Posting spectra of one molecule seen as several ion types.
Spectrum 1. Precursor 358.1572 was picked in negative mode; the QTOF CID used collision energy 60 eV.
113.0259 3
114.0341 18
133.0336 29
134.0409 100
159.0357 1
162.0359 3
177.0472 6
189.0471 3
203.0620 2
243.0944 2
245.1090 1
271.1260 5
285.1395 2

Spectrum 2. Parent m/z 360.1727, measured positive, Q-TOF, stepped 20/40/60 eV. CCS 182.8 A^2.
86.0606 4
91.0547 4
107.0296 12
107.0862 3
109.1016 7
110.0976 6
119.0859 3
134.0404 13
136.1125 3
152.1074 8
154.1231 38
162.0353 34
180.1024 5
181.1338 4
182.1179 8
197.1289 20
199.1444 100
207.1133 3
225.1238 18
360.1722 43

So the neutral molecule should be 359.1645 from 358.1572 as [M-H]-, 359.1654 from 360.1727 as [M+H]+.
Which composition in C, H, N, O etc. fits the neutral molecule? C19H22FN3O3. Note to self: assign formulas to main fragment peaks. from the [M+H]+ precursor, 225.1238 C11H17N2O3+, 199.1444 C10H19N2O2+, 197.1289 C10H17N2O2+, 162.0353 C9H5FNO+, 154.1231 C9H16NO+. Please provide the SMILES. NC(=O)C1CCC(C2CCN(C(=O)c3cc4c(F)cccc4[nH]3)CC2)O1.
